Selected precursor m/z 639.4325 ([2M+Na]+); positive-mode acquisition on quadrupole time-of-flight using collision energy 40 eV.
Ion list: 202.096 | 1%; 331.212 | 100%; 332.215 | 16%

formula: C16H28N4O2
smiles: CC(C)CCn1ccc(NC(=O)N2CCCC(C)(O)CC2)n1
